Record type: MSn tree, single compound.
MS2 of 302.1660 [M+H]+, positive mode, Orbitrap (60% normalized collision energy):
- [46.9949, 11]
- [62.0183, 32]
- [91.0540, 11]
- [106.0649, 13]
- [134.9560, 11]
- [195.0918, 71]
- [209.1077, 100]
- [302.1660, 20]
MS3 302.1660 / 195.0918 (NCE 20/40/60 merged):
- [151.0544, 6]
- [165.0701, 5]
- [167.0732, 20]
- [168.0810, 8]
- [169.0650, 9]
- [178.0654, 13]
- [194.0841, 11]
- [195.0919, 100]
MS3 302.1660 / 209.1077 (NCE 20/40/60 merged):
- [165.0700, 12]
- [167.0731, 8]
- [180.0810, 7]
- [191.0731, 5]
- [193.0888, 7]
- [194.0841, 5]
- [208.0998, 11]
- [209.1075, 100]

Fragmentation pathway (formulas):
C20H20N3+, minus C7H9N gives C13H11N2+
C20H20N3+, minus C6H7N gives C14H13N2+
FORMULA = C20H19N3
CLASS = Diphenylmethanes
SMILES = CC1=CC(=C(c2ccc(N)cc2)c2ccc(N)cc2)C=CC1=N
